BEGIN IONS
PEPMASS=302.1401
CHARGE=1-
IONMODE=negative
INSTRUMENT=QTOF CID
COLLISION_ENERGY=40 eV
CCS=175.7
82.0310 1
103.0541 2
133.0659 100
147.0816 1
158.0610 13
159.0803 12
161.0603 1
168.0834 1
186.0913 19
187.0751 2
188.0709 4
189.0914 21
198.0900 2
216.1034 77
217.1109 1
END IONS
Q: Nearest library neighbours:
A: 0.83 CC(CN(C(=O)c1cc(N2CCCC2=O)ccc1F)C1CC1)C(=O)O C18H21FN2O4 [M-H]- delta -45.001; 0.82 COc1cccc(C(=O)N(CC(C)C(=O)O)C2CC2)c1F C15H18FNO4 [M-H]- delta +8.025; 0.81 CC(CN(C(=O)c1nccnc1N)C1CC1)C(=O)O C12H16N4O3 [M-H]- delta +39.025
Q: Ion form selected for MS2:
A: [M-H]-
Q: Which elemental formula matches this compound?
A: C17H21NO4
Q: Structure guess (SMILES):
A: CC(CN(C(=O)c1ccc2c(c1)CCOC2)C1CC1)C(=O)O
